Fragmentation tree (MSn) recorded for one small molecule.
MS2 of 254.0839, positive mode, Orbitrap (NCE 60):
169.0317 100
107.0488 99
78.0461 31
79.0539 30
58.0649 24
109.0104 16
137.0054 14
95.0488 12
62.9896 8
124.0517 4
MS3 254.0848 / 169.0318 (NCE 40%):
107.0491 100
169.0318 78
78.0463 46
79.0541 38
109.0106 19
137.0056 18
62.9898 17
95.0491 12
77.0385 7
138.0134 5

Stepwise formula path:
C12H16NO3S+, minus C4H7NO gives C8H9O2S+
Q: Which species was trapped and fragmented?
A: [M+H]+
Q: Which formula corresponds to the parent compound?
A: C12H15NO3S
Q: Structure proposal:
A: CS(=O)(=O)c1ccccc1CC(=O)NC1CC1
